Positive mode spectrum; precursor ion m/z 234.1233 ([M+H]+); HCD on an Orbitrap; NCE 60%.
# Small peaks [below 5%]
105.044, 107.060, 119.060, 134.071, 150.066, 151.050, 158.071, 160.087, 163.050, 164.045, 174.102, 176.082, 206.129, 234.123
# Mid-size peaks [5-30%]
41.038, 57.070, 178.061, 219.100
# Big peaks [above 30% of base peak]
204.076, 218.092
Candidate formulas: C12H15N3O2 (-1.7 ppm), C7H16ClN7 (+1.9 ppm), C7H15F4N3O (+3.9 ppm). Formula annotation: C12H15N3O2. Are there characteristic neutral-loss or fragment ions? 57.070 = butyl cation. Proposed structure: Cn1nc(C(C)(C)C)c2cc(C(=O)O)cnc21.
